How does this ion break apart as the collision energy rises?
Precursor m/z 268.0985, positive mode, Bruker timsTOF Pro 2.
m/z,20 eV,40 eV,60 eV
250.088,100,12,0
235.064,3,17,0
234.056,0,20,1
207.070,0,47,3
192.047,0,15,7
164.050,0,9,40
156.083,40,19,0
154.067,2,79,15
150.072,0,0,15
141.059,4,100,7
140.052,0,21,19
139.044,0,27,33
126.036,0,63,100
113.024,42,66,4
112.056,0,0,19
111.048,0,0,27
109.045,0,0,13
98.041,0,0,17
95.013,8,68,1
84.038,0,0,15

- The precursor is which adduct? [M+H]+
- Major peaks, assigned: 250.088 C13H13FNO3+; 235.064 C12H10FNO3+; 234.056 C12H9FNO3+; 207.070 C11H10FNO2+; 192.047 C10H7FNO2+; 164.050 C9H7FNO+; 156.083 C8H11FNO+; 154.067 C8H9FNO+
- Which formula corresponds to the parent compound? C13H14FNO4
- Top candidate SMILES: COc1ccc(N(C)C(=O)C2(C(=O)O)CC2)cc1F
